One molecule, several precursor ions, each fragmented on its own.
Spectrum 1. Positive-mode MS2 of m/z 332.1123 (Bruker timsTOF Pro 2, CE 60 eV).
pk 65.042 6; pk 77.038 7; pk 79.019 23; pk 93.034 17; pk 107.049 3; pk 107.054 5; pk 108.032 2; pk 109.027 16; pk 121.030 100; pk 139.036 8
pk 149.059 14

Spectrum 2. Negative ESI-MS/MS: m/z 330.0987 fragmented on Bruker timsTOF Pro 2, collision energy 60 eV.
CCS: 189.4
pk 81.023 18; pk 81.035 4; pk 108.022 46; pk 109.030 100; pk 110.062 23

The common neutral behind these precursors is 331.1050 from 332.1123 as [M+H]+, 331.1060 from 330.0987 as [M-H]-.
Based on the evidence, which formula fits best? C17H17NO6. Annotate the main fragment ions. from the [M-H]- precursor, 110.062 C6H8NO-, 109.030 C6H5O2-, 108.022 C6H4O2-, 81.035 C5H5O-, 81.023 C4H3NO-. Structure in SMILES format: Cc1oc(CNC(=O)C2Oc3ccccc3OC2C)cc1C(=O)O.
